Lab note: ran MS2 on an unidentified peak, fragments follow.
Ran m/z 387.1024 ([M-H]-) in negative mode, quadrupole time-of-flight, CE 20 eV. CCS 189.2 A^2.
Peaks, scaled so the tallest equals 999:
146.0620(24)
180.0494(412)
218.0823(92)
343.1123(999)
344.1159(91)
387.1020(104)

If [M-H]- is correct, the neutral compound is 387.1024 + 1.0073 = 388.1097 Da.
Entry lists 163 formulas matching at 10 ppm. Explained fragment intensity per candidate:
C17H14F2N6O3 +0.3 ppm, 94%
C9H16ClF3N10O2 -0.4 ppm, 94%
C12H20N8O3S2 -0.8 ppm, 94%
C19H20N2O5S +1.0 ppm, 94%
C19H20N2O5S or C17H14F2N6O3? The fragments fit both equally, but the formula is C19H20N2O5S (+1.0 ppm, RDBE 11).
Fragment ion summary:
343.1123 C18H19N2O3S-, loss of carbon dioxide (CO2)
218.0823 C12H12NO3-, loss of C7H7NO2S
180.0494 C9H10NOS-, loss of C10H9NO4
Bond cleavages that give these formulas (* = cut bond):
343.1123 *c1cc(CNC(=O)C2CC(=O)N(C)C2c2cccs2)ccc1OC
180.0494 *C1CC(=O)N(C)C1c1cccs1
Annotated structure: 2-methoxy-5-({[1-methyl-5-oxo-2-(thiophen-2-yl)pyrrolidin-3-yl]formamido}methyl)benzoic acid (C19H20N2O5S), COc1ccc(CNC(=O)C2CC(=O)N(C)C2c2cccs2)cc1C(=O)O
Positional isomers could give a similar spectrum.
